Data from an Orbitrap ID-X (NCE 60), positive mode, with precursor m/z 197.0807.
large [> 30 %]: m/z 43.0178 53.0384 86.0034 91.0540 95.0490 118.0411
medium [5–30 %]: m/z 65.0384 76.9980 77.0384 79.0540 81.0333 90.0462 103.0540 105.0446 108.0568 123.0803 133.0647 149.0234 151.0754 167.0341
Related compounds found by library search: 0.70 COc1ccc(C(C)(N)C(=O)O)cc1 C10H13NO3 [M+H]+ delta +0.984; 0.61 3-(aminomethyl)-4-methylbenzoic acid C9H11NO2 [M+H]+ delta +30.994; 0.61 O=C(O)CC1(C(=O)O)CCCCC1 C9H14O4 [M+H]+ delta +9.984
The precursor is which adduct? [M+H]+
What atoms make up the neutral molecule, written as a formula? C10H12O4
Fragment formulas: 133.0647 C9H9O+, 118.0411 C8H6O+, 108.0568 C7H8O+, 103.0540 C8H7+, 95.0490 C6H7O+, 91.0540 C7H7+, 79.0540 C6H7+, 43.0178 C2H3O+
What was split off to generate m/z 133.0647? CH4O3
Name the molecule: Xanthoxylin
Deduced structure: COc1cc(O)c(C(C)=O)c(OC)c1
Reported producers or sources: Croton nepetifolius, Sebastiania schottiana, Zanthoxylum piasezkii, Plagiochila fasciculata and 21 more
